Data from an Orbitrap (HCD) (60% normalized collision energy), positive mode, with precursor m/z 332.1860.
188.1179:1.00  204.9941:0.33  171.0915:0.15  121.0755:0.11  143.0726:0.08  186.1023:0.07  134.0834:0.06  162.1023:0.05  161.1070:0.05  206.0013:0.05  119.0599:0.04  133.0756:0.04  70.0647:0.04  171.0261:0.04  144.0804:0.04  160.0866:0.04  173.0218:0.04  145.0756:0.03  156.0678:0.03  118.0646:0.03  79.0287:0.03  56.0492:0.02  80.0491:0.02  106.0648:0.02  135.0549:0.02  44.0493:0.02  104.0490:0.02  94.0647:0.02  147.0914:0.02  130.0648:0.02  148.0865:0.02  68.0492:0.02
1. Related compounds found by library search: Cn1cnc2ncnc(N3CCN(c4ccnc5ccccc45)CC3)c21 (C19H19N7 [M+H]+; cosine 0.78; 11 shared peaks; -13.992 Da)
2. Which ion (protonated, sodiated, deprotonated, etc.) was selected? [M+H]+
3. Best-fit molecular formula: C20H21N5
4. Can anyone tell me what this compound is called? 4-[4-(6-Cyclopropylpyridazin-3-yl)piperazin-1-yl]quinoline
5. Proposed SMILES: c1ccc2c(N3CCN(c4ccc(C5CC5)nn4)CC3)ccnc2c1
